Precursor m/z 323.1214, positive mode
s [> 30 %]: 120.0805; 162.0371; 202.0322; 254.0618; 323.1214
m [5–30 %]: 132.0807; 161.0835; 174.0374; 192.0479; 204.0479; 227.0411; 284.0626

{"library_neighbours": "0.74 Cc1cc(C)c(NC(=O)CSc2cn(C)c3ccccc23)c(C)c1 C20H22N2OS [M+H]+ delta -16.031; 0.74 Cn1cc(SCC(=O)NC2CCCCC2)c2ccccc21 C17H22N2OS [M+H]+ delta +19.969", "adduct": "[M+H]+", "formula": "C19H18N2OS", "fragments": "202.0322 C11H8NOS+; 192.0479 C10H10NOS+; 162.0371 C9H8NS+; 161.0835 C10H11NO+; 120.0805 C8H10N+", "smiles": "Cn1cc(SCC(=O)N2CCc3ccccc32)c2ccccc21", "instrument": "Orbitrap ID-X", "collision_energy": "20% (normalized)"}
